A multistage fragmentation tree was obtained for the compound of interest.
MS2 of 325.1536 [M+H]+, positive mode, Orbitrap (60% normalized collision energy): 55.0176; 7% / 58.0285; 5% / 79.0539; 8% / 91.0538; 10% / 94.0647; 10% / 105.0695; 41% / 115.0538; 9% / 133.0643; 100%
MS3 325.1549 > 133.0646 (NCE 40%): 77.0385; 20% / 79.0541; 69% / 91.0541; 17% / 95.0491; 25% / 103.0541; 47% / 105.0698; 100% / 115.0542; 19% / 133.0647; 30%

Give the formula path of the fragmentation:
C19H21N2O3+ -(C10H12N2O2)-> C9H9O+
What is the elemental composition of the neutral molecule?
C19H20N2O3
Structure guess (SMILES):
CNC(=O)c1cccc(NC(=O)CC2OCCc3ccccc32)c1
